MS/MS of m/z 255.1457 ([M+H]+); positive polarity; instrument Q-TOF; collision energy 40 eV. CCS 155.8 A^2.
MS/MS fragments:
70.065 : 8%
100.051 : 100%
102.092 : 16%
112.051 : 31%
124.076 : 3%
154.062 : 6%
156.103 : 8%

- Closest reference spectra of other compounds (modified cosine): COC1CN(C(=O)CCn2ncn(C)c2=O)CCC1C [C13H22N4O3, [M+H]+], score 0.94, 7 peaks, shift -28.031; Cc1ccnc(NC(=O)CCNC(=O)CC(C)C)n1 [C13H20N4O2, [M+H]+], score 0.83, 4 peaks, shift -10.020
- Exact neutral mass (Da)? 254.1379
- Possible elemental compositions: C11H18N4O3 (+2.1 ppm), C6H19ClN8O (+5.5 ppm), C9H15FN8 (-7.7 ppm), C11H18F4N2 (-8.6 ppm), C11H21ClF2N2 (+9.0 ppm); 10 CHNOPSFCl formulas within 10 ppm
- Provide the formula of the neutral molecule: C11H18N4O3
- Fingerprint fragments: 70.065 = pyrrolinium (proline/pyrrolidine immonium)
- Functional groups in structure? amide; methoxy; pyrrolidine
- Deduced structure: COC1CCN(C(=O)CCn2ncn(C)c2=O)C1
